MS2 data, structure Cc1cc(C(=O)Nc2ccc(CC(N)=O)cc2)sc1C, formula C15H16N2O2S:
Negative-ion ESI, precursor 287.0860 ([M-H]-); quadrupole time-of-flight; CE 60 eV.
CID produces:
# dominant (30-100%)
111.0275 [C6H7S-]
# intermediate (5-30%)
70.9951	80.9799	96.0017	96.0049 [C5H4S-]
CCS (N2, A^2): 176.8
